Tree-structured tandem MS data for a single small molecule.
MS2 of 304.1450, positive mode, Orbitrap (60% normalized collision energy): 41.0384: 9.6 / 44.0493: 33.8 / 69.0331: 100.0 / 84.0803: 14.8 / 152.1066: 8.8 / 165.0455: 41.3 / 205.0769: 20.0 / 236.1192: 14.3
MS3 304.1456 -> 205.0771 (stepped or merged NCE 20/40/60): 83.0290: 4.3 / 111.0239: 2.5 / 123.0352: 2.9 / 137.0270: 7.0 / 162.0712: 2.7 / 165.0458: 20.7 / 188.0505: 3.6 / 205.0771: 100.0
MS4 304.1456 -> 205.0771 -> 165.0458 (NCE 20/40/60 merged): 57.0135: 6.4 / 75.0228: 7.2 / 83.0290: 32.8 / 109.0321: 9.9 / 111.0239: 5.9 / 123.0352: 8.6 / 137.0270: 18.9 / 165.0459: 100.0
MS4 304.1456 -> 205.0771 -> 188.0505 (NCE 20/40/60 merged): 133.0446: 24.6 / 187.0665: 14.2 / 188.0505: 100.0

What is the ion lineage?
C16H19FN3O2+ -(C5H9NO)-> C11H10FN2O+ -(C3H4)-> C8H6FN2O+
C16H19FN3O2+ -(C5H9NO)-> C11H10FN2O+ -(H3N)-> C11H7FNO+
adduct	[M+H]+
formula	C16H18FN3O2
smiles	CN(CC1CN(c2nc3ccc(F)cc3o2)C1)C(=O)C1CC1
